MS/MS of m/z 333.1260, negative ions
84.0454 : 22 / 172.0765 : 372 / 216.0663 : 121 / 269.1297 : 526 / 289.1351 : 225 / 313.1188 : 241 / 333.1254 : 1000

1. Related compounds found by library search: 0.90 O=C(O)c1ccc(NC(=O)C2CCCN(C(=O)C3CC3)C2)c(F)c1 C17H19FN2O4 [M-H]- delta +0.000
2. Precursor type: [M+HCOO]-
3. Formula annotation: C16H17FN2O2
4. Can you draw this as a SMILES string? CCc1cccc(C)c1NC(=O)Cn1cc(F)ccc1=O
5. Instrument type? Bruker timsTOF Pro 2
6. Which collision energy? 20 eV
7. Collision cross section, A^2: 267.8
